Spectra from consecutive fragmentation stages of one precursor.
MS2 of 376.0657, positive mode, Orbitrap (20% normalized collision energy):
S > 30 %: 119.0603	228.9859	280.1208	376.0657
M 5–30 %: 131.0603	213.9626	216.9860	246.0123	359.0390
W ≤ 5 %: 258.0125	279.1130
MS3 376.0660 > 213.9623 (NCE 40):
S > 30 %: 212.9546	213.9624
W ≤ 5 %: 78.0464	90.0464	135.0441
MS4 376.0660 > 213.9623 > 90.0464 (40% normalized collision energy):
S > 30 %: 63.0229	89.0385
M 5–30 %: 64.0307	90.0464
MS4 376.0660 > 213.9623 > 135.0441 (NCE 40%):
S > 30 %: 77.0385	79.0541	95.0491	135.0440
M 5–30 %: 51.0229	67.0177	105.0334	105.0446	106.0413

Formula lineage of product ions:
C17H19BrN3O2+ -(C9H12N3)-> C8H7BrO2+ -(CHBrO2)-> C7H6+
C17H19BrN3O2+ -(C9H12N3)-> C8H7BrO2+ -(Br)-> C8H7O2+
1. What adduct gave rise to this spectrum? [M+H]+
2. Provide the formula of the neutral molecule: C17H18BrN3O2
3. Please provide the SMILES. COc1cc(Br)cc(CNCc2nc3ccccc3[nH]2)c1OC
